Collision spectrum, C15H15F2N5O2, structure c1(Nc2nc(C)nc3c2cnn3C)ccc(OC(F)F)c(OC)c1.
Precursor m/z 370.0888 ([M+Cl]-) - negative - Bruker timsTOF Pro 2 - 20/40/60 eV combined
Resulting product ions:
strong (>30%): 269.0916 334.1132
medium (5-30%): 268.0842
weak (<5%): 269.1107 278.0624 278.0701 298.0773 314.1054
